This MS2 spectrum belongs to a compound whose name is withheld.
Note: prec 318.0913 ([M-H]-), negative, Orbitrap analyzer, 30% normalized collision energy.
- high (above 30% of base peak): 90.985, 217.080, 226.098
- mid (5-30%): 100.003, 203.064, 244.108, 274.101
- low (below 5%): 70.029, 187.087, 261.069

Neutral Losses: CO2 (carbon dioxide) to 274.101
Formula: C15H17N3O3S
Smiles: N#Cc1cc2c(nc1SCC(=O)NCC(=O)O)CCCCC2
Name: ({[(3-cyano-6,7,8,9-tetrahydro-5H-cyclohepta[b]pyridin-2-yl)sulfanyl]acetyl}amino)acetic acid
